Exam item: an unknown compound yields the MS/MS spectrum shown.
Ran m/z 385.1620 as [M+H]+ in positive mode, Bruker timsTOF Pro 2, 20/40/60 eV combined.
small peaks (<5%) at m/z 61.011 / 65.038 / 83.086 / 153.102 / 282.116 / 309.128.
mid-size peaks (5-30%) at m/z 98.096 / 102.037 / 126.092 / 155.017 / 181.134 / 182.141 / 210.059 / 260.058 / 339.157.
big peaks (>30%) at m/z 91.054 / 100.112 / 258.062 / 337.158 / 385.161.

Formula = C18H28N2O3S2
Smiles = CSCCC(NS(=O)(=O)c1ccc(C)cc1)C(=O)N1CCC(C)CC1
